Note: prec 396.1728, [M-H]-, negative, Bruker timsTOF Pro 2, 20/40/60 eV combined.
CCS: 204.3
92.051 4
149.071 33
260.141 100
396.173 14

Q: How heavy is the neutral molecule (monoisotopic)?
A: 397.1802
Q: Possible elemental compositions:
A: C22H24FN3O3 (-0.2 ppm), C16H29ClFN3O5 (+5.3 ppm), C12H28N7O6P (-9.5 ppm); 87 CHNOPSFCl formulas within 10 ppm
Q: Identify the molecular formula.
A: C22H24FN3O3
Q: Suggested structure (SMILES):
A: CNC(=O)c1cccc(NC(=O)C2CCCN(C(=O)Cc3ccc(F)cc3)C2)c1
